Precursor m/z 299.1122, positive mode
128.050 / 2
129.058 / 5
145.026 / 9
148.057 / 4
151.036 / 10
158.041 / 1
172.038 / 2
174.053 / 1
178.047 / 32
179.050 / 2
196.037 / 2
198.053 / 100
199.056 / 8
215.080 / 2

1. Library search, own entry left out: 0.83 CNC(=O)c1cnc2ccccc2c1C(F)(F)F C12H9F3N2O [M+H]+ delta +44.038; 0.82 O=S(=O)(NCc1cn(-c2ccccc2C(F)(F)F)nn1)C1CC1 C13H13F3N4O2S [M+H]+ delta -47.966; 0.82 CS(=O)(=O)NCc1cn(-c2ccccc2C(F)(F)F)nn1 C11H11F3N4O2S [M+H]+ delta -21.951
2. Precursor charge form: [M+H]+
3. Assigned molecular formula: C13H13F3N4O
4. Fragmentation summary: 145.026 C7H4F3+
5. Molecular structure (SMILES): CCC(=O)NCc1cn(-c2cccc(C(F)(F)F)c2)nn1
6. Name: N-({1-[3-(trifluoromethyl)phenyl]-1H-1,2,3-triazol-4-yl}methyl)propanamide
7. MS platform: Bruker timsTOF Pro 2
8. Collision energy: 40 eV
9. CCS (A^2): 167.0
